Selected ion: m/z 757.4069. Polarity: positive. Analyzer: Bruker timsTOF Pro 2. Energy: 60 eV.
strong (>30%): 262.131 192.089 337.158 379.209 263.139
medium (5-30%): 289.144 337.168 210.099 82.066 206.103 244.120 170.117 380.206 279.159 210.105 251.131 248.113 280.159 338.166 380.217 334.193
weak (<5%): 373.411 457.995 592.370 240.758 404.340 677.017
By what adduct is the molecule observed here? [2M+H]+
Proposed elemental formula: C17H26N6O4
Give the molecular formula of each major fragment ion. 379.209 C17H27N6O4+; 262.131 C12H16N5O2+; 192.089 C8H10N5O+
Substructures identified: amide; morpholine; pyrazole; pyrimidine
SMILES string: CC(C)OCC(=O)NCC1(C)CN(c2nc3c(cnn3C)c(=O)[nH]2)CCO1
